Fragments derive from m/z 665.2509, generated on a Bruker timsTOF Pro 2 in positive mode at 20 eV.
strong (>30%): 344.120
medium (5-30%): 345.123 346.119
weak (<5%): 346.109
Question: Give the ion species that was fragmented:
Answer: [2M+Na]+
Question: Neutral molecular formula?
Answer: C16H20FN3OS
Question: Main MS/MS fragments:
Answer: 344.120 C16H20FN3NaOS+
Question: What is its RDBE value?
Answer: 8
